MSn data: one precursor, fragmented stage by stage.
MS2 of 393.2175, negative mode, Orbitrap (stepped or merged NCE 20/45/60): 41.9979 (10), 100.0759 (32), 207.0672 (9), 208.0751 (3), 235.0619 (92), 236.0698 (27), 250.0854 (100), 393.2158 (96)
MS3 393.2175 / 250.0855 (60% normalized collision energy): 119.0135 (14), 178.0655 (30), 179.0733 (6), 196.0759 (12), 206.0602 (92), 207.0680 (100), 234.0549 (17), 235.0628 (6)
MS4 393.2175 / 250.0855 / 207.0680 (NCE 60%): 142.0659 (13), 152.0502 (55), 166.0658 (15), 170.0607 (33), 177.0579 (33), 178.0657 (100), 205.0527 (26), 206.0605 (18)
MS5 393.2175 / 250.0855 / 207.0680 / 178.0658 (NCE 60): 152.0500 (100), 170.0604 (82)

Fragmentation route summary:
C24H29N2O3-, minus C8H17NO gives C16H12NO2-, minus C2H3O gives C14H9NO-, minus CHO gives C13H8N-
Adduct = [M-H]-
Formula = C24H30N2O3
Smiles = CCOc1ccc(C(CNC(=O)CC(C)C)c2c[nH]c3ccccc23)cc1OC
